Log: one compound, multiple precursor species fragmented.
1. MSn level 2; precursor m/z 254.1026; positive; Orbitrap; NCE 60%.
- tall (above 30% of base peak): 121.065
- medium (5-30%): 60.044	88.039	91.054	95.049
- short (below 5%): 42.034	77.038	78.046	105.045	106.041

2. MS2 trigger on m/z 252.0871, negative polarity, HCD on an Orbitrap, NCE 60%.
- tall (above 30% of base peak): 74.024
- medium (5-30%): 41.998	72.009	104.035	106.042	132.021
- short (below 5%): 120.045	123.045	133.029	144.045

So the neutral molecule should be 253.0953 from 254.1026 as [M+H]+, 253.0944 from 252.0871 as [M-H]-.
formula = C12H15NO5
fragments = from the [M-H]- precursor, 132.021 C8H4O2-; 106.042 C7H6O-; 104.035 C3H6NO3-; 74.024 C2H4NO2-; 72.009 C2H2NO2-
smiles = COc1ccc(CC(=O)NC(CO)C(=O)O)cc1
